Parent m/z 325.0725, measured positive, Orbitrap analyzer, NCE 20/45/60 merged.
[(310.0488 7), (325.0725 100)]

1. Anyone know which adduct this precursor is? [M+Na]+
2. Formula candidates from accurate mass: C14H14N4O2S (-1.5 ppm), C9H14F4N4OS (+2.8 ppm), C14H11F5N2 (-3.2 ppm); 24 CHNOPSFCl formulas within 5 ppm
3. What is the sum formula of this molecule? C14H14N4O2S
4. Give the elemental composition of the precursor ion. C14H14N4NaO2S+
5. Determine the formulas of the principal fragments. 310.0488 C13H11N4NaO2S+
6. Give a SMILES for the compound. COc1ccc(C)c2sc(NC(=O)c3ccn(C)n3)nc12
